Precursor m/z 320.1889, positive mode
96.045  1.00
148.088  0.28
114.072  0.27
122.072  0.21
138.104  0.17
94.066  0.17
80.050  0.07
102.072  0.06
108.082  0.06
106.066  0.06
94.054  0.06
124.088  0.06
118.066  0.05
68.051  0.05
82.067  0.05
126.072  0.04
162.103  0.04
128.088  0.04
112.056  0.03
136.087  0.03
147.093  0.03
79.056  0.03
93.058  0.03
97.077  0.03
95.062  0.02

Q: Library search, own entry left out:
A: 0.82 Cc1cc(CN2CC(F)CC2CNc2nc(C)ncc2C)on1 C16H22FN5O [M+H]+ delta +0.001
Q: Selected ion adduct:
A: [M+H]+
Q: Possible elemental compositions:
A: C16H22FN5O (+2.5 ppm), C15H27ClFN3O (-3.3 ppm), C16H25N5S (-4.5 ppm), C10H24F3N5O3 (-4.7 ppm), C17H31Cl2N (-5.4 ppm); 16 CHNOPSFCl formulas within 10 ppm
Q: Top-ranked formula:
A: C16H22FN5O
Q: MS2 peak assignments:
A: 114.072 C6H9FN+, 102.072 C5H9FN+, 96.045 C5H6NO+
Q: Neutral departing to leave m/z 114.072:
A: C10H14N4O
Q: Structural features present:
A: tertiary amine, pyrrolidine, pyrimidine
Q: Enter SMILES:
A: Cc1cc(N(C)CC2CC(F)CN2Cc2cc(C)no2)ncn1
Q: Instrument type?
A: Bruker timsTOF Pro 2
Q: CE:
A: 60 eV
Q: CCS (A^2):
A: 165.9
